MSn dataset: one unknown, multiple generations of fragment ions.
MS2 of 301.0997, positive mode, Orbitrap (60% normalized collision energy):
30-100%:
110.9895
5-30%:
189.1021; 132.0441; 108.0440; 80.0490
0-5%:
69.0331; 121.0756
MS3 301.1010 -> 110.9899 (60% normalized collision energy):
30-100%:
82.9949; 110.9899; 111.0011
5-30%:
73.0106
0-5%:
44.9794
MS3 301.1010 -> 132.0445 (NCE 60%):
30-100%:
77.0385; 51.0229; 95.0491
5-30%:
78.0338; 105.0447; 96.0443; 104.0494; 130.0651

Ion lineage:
C16H17N2O2S+ -(C11H14N2O)-> C5H3OS+
C16H17N2O2S+ -(C8H11NOS)-> C8H6NO+
1. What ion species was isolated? [M+H]+
2. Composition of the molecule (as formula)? C16H16N2O2S
3. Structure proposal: Cc1cc(NC(=O)c2ccsc2)ccc1N1CCCC1=O
